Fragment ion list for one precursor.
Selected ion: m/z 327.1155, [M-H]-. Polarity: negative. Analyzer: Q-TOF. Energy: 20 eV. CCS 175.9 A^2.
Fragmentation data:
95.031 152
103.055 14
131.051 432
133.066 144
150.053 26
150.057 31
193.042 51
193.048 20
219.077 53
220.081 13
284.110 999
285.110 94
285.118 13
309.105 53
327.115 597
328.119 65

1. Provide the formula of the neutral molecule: C18H17FN2O3
2. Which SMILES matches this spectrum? NC(=O)C(NC(=O)C1OCCc2ccccc21)c1ccc(F)cc1
